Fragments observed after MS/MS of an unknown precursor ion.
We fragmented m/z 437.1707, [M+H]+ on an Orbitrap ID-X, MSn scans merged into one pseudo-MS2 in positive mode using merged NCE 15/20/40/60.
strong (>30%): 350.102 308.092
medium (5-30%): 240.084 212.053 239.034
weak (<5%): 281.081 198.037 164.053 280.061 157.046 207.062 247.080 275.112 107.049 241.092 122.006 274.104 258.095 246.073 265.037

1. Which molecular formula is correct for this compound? C22H26F2N2O3S
2. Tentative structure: C1COCCN1C(c1ccc(OC(F)F)cc1)c1c(NC(C)=O)sc2c1CCCC2
3. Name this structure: N-{3-[[4-(difluoromethoxy)phenyl](4-morpholinyl)methyl]-4,5,6,7-tetrahydro-1-benzothien-2-yl}acetamide
